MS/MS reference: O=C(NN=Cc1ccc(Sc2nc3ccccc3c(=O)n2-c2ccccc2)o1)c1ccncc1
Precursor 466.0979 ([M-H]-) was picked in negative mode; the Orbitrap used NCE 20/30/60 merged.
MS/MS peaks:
57.975:609 109.011:187 123.986:46[C5H2NOS-] 124.993:27 134.006:41 184.051:26 212.046:30[C11H6N3O2-] 237.066:33 245.026:22 253.043:999[C14H9N2OS-] 466.098:36[C25H16N5O3S-]
